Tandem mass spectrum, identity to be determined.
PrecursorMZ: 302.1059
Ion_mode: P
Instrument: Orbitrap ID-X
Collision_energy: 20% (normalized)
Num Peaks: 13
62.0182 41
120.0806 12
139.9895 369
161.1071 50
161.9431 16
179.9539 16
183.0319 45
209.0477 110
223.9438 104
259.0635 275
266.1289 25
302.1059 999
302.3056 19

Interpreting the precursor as [M+H]+ gives M = 302.1059 - 1.0073, i.e. 301.0986 Da.
17 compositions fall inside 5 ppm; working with C16H16ClN3O (+1.4 ppm; RDBE 10).
With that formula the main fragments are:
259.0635 C14H12ClN2O+, loss of C2H5N
209.0477 C10H10ClN2O+, loss of C6H7N
183.0319 C8H8ClN2O+, loss of C8H9N
161.1071 C10H13N2+, loss of C6H4ClNO
139.9895 C6H3ClNO+, loss of C10H14N2
Product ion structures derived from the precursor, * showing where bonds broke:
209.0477 *CCN(CC*)C(=O)c1cccnc1Cl
161.1071 *N1CCN(c2ccccc2)CC1
139.9895 *C(=O)c1cccnc1Cl
Answer: 1-(2-CHLORONICOTINOYL)-4-PHENYLPIPERAZINE; C16H16ClN3O; O=C(c1cccnc1Cl)N1CCN(c2ccccc2)CC1
